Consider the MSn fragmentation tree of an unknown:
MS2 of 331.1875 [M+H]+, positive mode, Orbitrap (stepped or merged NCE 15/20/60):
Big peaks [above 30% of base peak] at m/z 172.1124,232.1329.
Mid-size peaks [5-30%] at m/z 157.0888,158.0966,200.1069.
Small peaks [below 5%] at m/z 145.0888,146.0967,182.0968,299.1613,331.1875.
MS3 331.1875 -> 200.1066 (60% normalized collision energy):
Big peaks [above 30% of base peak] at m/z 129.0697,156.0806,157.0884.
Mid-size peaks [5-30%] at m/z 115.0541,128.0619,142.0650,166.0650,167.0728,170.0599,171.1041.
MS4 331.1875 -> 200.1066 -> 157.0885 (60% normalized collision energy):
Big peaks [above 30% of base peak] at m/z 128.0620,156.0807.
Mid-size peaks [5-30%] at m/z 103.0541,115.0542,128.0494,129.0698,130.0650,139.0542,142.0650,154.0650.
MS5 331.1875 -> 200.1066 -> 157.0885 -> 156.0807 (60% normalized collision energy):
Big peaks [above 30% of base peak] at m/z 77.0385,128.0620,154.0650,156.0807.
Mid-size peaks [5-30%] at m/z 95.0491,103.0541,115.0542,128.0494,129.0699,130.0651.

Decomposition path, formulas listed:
C16H23N6O2+ -(C3H9N5O)-> C13H14NO+ -(C2H3O)-> C11H11N+ -(H)-> C11H10N+
- Elemental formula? C16H22N6O2
- Report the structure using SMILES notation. c1c(C)cc2c(c1C)N(C(=O)OC)CCCC2Nc1nnn(C)n1
